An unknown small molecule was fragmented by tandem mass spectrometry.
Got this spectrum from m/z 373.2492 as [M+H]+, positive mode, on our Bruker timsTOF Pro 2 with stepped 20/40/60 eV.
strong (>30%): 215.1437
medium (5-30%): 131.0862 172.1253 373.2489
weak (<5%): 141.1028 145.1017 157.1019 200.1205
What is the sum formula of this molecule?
C22H32N2O3
Double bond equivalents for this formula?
8
Which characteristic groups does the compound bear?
amide, benzene ring, morpholine
Annotated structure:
CC(=O)NCC1CN(C(=O)c2ccc3c(c2)C(C)(C)CCC3(C)C)CCO1
